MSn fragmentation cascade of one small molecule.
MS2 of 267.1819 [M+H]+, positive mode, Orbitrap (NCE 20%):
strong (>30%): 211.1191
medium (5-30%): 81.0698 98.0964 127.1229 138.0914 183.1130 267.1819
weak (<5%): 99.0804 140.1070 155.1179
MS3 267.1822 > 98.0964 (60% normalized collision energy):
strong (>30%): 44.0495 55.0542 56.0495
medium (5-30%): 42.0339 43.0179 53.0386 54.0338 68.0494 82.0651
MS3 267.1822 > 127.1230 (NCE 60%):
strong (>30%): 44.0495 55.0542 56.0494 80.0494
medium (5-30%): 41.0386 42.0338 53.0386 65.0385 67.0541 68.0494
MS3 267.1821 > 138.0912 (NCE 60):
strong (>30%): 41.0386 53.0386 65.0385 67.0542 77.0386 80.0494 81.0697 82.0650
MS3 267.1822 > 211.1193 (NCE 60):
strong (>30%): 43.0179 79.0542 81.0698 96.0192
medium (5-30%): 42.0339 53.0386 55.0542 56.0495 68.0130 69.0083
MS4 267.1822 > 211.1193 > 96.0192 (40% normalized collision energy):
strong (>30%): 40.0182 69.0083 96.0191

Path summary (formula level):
C13H23N4O2+ -(C7H11N3O2)-> C6H12N+
C13H23N4O2+ -(C4H8)-> C9H15N4O2+ -(C6H13NO)-> C3H2N3O+
Based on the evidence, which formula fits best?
C13H22N4O2
Which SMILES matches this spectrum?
CC(C)(C)n1cc(C(=O)NCC2CCCCO2)nn1
